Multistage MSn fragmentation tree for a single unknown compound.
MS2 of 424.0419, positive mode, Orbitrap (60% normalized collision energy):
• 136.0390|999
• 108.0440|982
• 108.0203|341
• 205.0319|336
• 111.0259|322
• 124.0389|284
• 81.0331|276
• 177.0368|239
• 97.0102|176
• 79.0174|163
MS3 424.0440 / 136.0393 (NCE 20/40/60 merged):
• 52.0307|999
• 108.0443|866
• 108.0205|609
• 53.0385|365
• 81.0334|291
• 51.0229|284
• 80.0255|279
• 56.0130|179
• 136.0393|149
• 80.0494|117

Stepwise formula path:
C19H19ClNO4S2+, minus C12H13ClO2S2 gives C7H6NO2+
How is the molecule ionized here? [M+H]+
What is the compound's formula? C19H18ClNO4S2
Propose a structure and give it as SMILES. O=C(NCCc1cccs1)c1ccc(CS(=O)(=O)Cc2ccccc2Cl)o1
